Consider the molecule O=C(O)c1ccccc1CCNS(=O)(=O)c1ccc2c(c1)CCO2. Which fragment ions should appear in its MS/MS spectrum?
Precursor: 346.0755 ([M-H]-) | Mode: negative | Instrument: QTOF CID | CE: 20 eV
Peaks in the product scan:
103.0554, 4 "C8H7-";
147.0451, 36 "C9H7O2-";
198.0235, 100 "C8H8NO3S-";
302.0862, 41 "C16H16NO3S-";
346.0762, 74 "C17H16NO5S-"
